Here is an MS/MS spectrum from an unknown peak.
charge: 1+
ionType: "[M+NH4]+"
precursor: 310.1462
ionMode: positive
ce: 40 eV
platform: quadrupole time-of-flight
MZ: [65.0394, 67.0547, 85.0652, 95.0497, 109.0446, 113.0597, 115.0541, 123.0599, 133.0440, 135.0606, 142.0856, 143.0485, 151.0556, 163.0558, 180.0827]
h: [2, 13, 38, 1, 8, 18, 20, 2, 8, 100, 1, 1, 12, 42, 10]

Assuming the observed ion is [M+NH4]+, M is 310.1462 - 18.0338 = 292.1124 Da.
Of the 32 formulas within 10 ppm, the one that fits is C14H14F2N4O (-4.1 ppm, RDBE 9).
Identify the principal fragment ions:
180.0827 C10H11FNO+, loss of C4H7FN4
163.0558 C10H8FO+, loss of C4H10FN5
135.0606 C9H8F+, loss of C5H10FN5O
115.0541 C9H7+, loss of C5H11F2N5O
109.0446 C7H6F+, loss of C7H12FN5O; fluorobenzyl
Structure: O=C(NCc1cc[nH]n1)N1CCc2c(F)ccc(F)c2C1 (C14H14F2N4O).
